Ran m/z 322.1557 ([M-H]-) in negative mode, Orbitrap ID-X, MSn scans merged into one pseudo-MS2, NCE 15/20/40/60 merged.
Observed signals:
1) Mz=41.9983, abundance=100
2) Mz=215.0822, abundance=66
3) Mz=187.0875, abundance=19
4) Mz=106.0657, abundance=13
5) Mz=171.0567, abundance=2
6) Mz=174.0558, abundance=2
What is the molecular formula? C19H21N3O2. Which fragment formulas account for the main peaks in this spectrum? 215.0822 C12H11N2O2-, 187.0875 C11H11N2O-, 41.9983 CNO-. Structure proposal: Cc1ccccc1NC(=O)NCC(O)c1ccc2c(ccn2C)c1.
